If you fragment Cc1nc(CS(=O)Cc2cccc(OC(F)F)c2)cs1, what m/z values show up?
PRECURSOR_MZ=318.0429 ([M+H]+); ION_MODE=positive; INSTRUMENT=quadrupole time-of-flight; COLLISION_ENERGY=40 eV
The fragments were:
**S, over 30%** 112.0224,113.0303
**M, 5 to 30%** 70.9953,115.0259,157.0468 [C8H7F2O+]
**W, up to 5%** 72.0030,109.0458
